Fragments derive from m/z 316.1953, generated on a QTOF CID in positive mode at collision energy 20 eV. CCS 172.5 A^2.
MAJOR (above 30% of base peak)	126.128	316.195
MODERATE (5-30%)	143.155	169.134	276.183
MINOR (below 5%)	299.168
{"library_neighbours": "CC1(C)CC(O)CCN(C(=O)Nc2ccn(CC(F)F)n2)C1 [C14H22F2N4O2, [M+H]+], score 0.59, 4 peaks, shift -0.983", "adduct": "[M+H]+", "formula": "C14H23F2N5O", "fragments": "276.183 C14H22N5O+; 169.134 C9H17N2O+; 143.155 C8H19N2+; 126.128 C8H16N+", "smiles": "Cn1ncc(NC(=O)NC2CCNCC(C)(C)C2)c1C(F)F"}
